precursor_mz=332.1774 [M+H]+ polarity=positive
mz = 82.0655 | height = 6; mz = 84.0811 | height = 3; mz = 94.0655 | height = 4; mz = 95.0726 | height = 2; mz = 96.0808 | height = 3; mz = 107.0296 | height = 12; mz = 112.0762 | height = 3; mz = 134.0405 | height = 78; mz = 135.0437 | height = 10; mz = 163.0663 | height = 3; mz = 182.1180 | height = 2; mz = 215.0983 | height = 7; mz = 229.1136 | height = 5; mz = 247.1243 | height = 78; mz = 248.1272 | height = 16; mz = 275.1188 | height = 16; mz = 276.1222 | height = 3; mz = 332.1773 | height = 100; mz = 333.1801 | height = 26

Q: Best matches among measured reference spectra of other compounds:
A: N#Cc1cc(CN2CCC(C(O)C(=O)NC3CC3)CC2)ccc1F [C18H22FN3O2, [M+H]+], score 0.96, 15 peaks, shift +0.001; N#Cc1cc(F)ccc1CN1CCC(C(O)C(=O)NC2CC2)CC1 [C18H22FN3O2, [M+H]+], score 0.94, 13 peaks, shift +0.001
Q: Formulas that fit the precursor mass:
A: C18H22FN3O2 (+1.6 ppm), C17H27ClFNO2 (-4.0 ppm), C13H23ClFN7 (+4.1 ppm), C13H22F5N3O (+5.5 ppm); 34 CHNOPSFCl formulas within 10 ppm
Q: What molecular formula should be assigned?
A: C18H22FN3O2
Q: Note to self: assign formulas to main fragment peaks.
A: 275.1188 C15H16FN2O2+, 247.1243 C14H16FN2O+, 215.0983 C13H12FN2+, 134.0405 C8H5FN+, 107.0296 C7H4F+
Q: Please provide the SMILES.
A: C1(NC(=O)C(O)C2CCN(Cc3cc(C#N)ccc3F)CC2)CC1
Q: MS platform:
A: Bruker timsTOF Pro 2
Q: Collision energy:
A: stepped 20/40/60 eV
Q: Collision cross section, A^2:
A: 175.6
